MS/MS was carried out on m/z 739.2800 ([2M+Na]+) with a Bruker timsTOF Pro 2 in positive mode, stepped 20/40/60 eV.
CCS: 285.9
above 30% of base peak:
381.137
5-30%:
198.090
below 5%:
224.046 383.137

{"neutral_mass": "358.1463", "formula": "C18H22N4O2S", "groups": "urea; benzene ring; pyrrolidine", "smiles": "CCCCc1nnc(NC(=O)N2CCC3(C2)OCc2ccccc23)s1", "name": "N-(5-butyl-1,3,4-thiadiazol-2-yl)-3H-spiro[2-benzofuran-1,3'-pyrrolidine]-1'-carboxamide"}
